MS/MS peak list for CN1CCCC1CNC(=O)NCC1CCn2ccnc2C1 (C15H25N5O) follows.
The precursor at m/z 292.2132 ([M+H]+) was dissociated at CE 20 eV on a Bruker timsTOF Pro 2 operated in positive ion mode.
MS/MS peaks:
98.097 5
115.123 25
141.102 4
152.118 11
178.098 100
292.213 54
CCS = 162.1
